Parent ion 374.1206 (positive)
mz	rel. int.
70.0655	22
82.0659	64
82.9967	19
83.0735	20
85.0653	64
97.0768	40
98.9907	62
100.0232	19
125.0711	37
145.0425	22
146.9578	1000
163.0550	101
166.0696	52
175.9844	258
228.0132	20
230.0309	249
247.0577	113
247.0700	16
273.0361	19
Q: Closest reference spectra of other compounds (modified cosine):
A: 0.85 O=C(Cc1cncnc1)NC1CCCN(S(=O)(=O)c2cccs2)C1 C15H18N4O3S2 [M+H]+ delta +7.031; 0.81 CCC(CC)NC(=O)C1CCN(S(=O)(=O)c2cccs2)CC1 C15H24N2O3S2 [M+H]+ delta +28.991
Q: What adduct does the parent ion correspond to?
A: [M+H]+
Q: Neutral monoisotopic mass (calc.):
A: 373.1130
Q: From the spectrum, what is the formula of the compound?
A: C15H23N3O4S2
Q: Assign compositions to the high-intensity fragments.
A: 247.0577 C9H15N2O2S2+; 230.0309 C9H12NO2S2+; 175.9844 C5H6NO2S2+; 146.9578 C4H3O2S2+; 85.0653 C5H9O+
Q: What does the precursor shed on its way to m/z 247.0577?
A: C6H9NO2
Q: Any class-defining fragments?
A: 70.0655 = pyrrolinium (proline/pyrrolidine immonium)
Q: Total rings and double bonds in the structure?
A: 6
Q: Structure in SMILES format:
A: COC1CC(NC(=O)NCC2CCN(S(=O)(=O)c3cccs3)C2)C1
Q: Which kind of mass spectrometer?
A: Bruker timsTOF Pro 2
Q: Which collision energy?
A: 40 eV
Q: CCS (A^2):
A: 184.4
